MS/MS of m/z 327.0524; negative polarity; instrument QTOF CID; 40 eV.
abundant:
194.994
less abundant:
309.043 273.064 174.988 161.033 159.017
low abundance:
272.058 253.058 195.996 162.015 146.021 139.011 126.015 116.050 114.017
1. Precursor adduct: [M-H]-
2. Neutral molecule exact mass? 328.0590
3. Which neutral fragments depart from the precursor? H2O (water) to 309.043
4. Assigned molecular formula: C15H12ClF3N2O
5. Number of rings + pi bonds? 9
6. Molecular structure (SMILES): OC1Cc2ccccc2C1Nc1ncc(C(F)(F)F)cc1Cl
7. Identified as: (1R,2S)-1-{[3-chloro-5-(trifluoromethyl)pyridin-2-yl]amino}-2,3-dihydro-1H-inden-2-ol
